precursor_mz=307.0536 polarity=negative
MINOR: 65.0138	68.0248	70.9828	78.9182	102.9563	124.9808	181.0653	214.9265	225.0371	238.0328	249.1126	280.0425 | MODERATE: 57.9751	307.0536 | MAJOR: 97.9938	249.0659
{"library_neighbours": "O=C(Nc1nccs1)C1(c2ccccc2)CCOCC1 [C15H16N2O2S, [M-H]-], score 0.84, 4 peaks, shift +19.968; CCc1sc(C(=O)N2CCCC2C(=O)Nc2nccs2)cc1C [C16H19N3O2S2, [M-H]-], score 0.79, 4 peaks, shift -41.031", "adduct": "[M-H]-", "candidate_formulas": "C14H16ClF3S (-1.5 ppm), C19H13ClO2 (+1.5 ppm), C9H13F5N2O2S (-3.0 ppm), C8H16Cl2F2N4O2 (-3.1 ppm), C17H12N2O2S (-3.5 ppm); 38 CHNOPSFCl formulas within 5 ppm", "formula": "C17H12N2O2S", "groups": "amide; ketone; benzene ring; thiazole", "smiles": "s1ccnc1NC(=O)c1ccc(C(=O)c2ccccc2)cc1", "instrument": "Orbitrap ID-X", "collision_energy": "NCE 45%"}
